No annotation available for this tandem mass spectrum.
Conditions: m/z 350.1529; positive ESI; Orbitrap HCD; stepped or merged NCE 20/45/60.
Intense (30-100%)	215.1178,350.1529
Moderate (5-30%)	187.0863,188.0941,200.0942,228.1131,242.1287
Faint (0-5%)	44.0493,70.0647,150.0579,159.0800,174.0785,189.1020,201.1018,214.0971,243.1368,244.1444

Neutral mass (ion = [M+H]+): 350.1529 - 1.0073 = 349.1456 Da.
5 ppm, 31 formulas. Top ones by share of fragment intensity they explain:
C17H23N3O3S -1.1 ppm, 96%
C15H17F2N7O -1.8 ppm, 93%
C11H24N7O2PS +1.8 ppm, 82%
C10H20FN9O2S +3.3 ppm, 96%
C9H22ClF2N7O3 +4.4 ppm, 76%
Rather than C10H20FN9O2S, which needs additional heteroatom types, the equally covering C17H23N3O3S is selected (-1.1 ppm, RDBE 8).
Product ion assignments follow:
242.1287 C14H16N3O+, loss of C3H8O2S
228.1131 C13H14N3O+, loss of C4H10O2S
215.1178 C13H15N2O+, loss of C4H9NO2S
214.0971 C12H12N3O+, loss of C5H12O2S
200.0942 C12H12N2O+, loss of C5H12NO2S
188.0941 C11H12N2O+, loss of C6H12NO2S
187.0863 C11H11N2O+, loss of C6H13NO2S
150.0579 C5H12NO2S+, loss of C12H12N2O
70.0647 C4H8N+, loss of C13H16N2O3S
What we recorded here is 2-(3-METHOXYPHENYL)-5-(PROPANE-1-SULFONYL)-4H,5H,6H,7H,8H-PYRAZOLO[1,5-A][1,4]DIAZEPINE, with formula C17H23N3O3S and SMILES CCCS(=O)(=O)N1CCCn2nc(-c3cccc(OC)c3)cc2C1.
